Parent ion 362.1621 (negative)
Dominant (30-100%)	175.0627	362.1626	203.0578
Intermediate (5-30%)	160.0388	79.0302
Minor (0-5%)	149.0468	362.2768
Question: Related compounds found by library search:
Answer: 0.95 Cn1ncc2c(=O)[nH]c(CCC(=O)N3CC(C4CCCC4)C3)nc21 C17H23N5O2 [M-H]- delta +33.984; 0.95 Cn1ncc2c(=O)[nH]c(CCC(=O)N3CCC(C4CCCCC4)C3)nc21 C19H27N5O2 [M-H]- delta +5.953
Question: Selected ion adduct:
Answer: [M-H]-
Question: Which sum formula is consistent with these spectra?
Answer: C20H21N5O2
Question: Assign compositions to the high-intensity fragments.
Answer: 203.0578 C9H7N4O2-; 175.0627 C8H7N4O-
Question: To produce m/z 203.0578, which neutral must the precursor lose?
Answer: C11H13N
Question: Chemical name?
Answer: 1-methyl-6-(3-oxo-3-{1-phenyl-3-azabicyclo[3.1.0]hexan-3-yl}propyl)-1H,4H,5H-pyrazolo[3,4-d]pyrimidin-4-one
Question: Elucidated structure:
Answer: C12(c3ccccc3)CC1CN(C(=O)CCc1nc3c(cnn3C)c(=O)[nH]1)C2
Question: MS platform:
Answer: Bruker timsTOF Pro 2
Question: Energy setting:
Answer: stepped 20/40/60 eV
Question: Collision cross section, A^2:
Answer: 187.7
